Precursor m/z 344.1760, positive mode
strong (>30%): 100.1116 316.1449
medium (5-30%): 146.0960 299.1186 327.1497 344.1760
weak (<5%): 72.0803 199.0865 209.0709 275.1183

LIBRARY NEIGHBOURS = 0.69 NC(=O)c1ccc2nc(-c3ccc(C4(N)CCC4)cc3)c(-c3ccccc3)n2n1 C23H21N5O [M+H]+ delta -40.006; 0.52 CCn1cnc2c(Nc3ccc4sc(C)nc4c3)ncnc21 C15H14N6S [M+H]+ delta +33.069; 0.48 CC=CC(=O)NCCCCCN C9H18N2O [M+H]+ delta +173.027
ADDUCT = [M+H]+
FORMULA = C22H21N3O
PRECURSOR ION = C22H22N3O+
NEUTRAL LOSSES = H3N (ammonia) to 327.1497, C2H4 (ethylene) to 316.1449
NAME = AZD-26
SMILES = NC(=O)c1cnc(-c2ccc(C3(N)CCC3)cc2)c(-c2ccccc2)c1
INSTRUMENT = Orbitrap ID-X
COLLISION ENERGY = NCE 30
